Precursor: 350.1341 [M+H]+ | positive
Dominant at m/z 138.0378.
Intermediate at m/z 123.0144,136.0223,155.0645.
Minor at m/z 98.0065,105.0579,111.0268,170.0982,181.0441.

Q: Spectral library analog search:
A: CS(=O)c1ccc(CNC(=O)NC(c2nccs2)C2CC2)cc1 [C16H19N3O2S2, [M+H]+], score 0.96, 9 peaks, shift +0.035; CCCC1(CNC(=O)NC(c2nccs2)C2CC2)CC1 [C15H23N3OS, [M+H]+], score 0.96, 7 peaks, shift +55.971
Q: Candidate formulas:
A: C17H20FN3O2S (+2.3 ppm), C19H18F3NO2 (-6.1 ppm), C14H24NO7P (-6.3 ppm); 76 CHNOPSFCl formulas within 10 ppm
Q: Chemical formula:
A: C17H20FN3O2S
Q: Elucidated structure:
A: CC(COc1cccc(F)c1)NC(=O)NC(c1nccs1)C1CC1
Q: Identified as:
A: 3-[cyclopropyl(1,3-thiazol-2-yl)methyl]-1-[1-(3-fluorophenoxy)propan-2-yl]urea
Q: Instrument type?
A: Bruker timsTOF Pro 2
Q: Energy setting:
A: 20/40/60 eV combined
Q: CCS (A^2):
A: 178.2
